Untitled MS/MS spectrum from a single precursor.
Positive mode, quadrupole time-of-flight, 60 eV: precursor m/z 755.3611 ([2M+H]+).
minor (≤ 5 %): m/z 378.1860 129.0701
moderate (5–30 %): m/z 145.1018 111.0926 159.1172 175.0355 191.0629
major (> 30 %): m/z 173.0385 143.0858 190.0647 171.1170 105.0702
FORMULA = C19H27N3O3S
SMILES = O=S(=O)(NCC1(c2ccccc2C)CCOCC1)c1c(C)nn(C)c1C
NAME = 1,3,5-trimethyl-N-{[4-(2-methylphenyl)oxan-4-yl]methyl}-1H-pyrazole-4-sulfonamide
